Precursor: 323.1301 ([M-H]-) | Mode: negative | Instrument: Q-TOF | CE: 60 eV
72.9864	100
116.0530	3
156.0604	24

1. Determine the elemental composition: C13H20N6O2S
2. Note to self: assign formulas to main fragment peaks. 156.0604 C6H10N3S-
3. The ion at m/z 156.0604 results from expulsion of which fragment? C7H9N3O2
4. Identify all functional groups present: urea
5. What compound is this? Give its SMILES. Cc1noc(C(C)(C)NC(=O)Nc2nnc(C(C)(C)C)s2)n1
6. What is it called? 1-(5-tert-butyl-1,3,4-thiadiazol-2-yl)-3-[2-(3-methyl-1,2,4-oxadiazol-5-yl)propan-2-yl]urea
